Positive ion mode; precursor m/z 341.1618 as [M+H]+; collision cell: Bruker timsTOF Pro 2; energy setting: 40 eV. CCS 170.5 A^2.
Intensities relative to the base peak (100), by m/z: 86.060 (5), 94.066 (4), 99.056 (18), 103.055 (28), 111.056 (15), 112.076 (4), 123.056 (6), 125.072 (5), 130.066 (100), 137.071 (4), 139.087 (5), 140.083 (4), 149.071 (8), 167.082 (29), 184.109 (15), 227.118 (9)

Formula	C18H20N4O3
Smiles	Cn1cc(OC2COCC2NC(=O)Cc2ccccc2CC#N)cn1
